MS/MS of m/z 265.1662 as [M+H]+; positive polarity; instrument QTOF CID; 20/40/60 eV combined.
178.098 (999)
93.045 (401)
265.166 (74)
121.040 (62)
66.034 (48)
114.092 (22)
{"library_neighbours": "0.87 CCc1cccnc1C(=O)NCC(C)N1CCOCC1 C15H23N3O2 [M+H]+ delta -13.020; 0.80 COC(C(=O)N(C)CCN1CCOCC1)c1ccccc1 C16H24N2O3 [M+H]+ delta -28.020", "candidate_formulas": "C13H20N4O2 (+1.1 ppm), C13H28OS2 (+2.9 ppm), C8H21ClN8 (+4.4 ppm), C11H25N2O3P (-5.1 ppm), C12H24O6 (+6.2 ppm); 7 CHNOPSFCl formulas within 10 ppm", "formula": "C13H20N4O2", "precursor_ion": "C13H21N4O2+", "smiles": "Cc1cnc(C(=O)N(C)CCN2CCOCC2)cn1"}
